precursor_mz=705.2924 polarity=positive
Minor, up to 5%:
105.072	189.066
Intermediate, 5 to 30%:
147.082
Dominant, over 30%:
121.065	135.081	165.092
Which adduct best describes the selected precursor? [2M+H]+. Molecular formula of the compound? C20H20N2O4. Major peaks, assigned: 189.066 C10H9N2O2+; 165.092 C10H13O2+; 147.082 C10H11O+; 135.081 C9H11O+; 121.065 C8H9O+; 105.072 C8H9+. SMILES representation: COc1ccc(C(CCO)NC(=O)c2c[nH]c(=O)c3ccccc23)cc1. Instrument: Bruker timsTOF Pro 2. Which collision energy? 60 eV. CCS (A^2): 253.9.
